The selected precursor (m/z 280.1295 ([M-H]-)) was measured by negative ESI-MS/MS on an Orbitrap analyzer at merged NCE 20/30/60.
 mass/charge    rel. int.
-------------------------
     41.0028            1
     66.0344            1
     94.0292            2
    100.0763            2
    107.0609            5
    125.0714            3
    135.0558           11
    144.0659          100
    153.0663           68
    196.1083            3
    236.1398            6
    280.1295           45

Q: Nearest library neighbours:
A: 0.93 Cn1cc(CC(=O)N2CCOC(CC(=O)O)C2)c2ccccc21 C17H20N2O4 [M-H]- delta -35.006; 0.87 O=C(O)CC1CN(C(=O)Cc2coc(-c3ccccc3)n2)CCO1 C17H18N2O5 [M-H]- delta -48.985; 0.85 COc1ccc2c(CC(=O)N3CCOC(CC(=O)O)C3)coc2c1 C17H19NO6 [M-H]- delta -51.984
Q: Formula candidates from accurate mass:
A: C13H19N3O4 (-2.8 ppm), C13H22ClF2NO (+3.5 ppm), C12H22F2NO2P (+4.1 ppm), C13H25ClFNS (-4.4 ppm); 7 CHNOPSFCl formulas within 5 ppm
Q: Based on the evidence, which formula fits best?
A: C13H19N3O4
Q: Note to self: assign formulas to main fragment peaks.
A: 236.1398 C12H18N3O2-, 144.0659 C6H10NO3-, 135.0558 C7H7N2O-
Q: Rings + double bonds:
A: 6
Q: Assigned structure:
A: Cc1n[nH]c(C)c1CC(=O)N1CCOC(CC(=O)O)C1
